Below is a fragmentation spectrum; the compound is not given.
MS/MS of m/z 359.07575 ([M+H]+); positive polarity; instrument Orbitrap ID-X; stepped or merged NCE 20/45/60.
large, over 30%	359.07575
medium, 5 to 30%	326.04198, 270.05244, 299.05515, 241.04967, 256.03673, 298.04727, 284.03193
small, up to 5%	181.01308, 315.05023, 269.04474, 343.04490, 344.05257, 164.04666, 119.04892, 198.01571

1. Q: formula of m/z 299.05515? C16H11O6+
2. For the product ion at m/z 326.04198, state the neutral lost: CH5O
3. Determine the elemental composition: C18H14O8
4. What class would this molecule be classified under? Isoflavonoids
5. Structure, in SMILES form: COc1c(O)cc(-c2coc3cc4c(c(O)c3c2=O)OCO4)cc1OC
6. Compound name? Dichotomitin
7. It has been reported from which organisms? Iris potaninii, Iris domestica
